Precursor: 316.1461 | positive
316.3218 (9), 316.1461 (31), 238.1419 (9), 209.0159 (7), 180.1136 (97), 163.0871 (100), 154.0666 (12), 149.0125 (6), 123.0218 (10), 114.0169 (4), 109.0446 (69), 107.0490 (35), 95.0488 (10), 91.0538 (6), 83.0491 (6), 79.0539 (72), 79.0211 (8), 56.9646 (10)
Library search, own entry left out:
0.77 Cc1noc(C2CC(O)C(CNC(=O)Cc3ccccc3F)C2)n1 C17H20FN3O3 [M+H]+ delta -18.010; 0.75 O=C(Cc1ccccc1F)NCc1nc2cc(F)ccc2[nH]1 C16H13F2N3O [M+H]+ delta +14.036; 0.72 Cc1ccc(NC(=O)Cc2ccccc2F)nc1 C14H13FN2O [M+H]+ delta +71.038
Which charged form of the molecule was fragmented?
[M+H-H2O]+
Candidate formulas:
C18H24NO3P (0.0 ppm), C9H22ClF2N7O2 (+0.7 ppm), C17H20FN3O3 (+1.6 ppm), C14H25Cl2N5 (+2.1 ppm), C16H25ClFNO3 (-3.9 ppm); 23 CHNOPSFCl formulas within 5 ppm
Composition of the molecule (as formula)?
C17H20FN3O3
Any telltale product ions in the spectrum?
109.0446 = fluorobenzyl; 91.0538 = benzyl/tropylium
Groups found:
amide; alcohol; benzene ring; aryl fluoride
Which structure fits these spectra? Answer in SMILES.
Cc1noc(C2CC(O)C(CNC(=O)Cc3ccc(F)cc3)C2)n1
MS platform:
Orbitrap ID-X
Which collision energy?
stepped or merged NCE 20/30/60
